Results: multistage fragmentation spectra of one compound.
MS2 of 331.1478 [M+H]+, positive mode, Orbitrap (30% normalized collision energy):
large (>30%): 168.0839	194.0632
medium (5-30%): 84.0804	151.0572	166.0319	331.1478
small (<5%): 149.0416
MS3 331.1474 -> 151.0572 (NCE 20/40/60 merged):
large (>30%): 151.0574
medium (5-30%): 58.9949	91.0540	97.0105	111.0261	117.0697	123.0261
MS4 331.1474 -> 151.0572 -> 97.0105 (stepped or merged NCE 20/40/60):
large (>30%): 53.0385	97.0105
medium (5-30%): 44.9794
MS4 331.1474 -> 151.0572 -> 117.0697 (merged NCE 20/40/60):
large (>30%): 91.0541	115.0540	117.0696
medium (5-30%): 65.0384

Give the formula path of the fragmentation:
C18H23N2O2S+ -(C9H12N2O2)-> C9H11S+ -(C4H6)-> C5H5S+
C18H23N2O2S+ -(C9H12N2O2)-> C9H11S+ -(H2S)-> C9H9+
1. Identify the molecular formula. C18H22N2O2S
2. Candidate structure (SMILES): CCOc1ccc(NC(=O)N2CCC(c3cccs3)CC2)cc1
